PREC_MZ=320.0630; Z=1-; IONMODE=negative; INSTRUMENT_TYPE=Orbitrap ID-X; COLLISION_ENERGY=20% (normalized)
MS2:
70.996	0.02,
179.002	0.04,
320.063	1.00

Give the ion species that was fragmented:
[M-H]-
Determine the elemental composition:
C15H16ClN3OS
What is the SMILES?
c1(NC(=O)c2ccc(Cl)cc2)nnc(C2CCCCC2)s1
